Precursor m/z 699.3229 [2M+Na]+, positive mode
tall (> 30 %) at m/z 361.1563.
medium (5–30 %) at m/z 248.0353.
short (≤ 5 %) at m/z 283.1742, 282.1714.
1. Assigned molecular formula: C17H26N2O3S
2. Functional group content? sulfone, urea, benzene ring
3. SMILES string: c1c(CNC(=O)N2CCCC(C)CC2)cccc1CS(C)(=O)=O
4. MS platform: Bruker timsTOF Pro 2
5. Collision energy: 60 eV
6. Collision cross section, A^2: 249.3
